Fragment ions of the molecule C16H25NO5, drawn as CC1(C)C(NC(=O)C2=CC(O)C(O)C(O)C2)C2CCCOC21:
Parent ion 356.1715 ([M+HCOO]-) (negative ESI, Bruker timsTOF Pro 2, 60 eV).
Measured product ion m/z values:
strong (>30%): 83.0505 92.0253 93.0333 174.0559 190.0872
medium (5-30%): 81.0337 85.0280 94.0298 95.0501 111.0448 275.1502
weak (<5%): 164.0730 274.1446 277.1332
CCS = 183.5
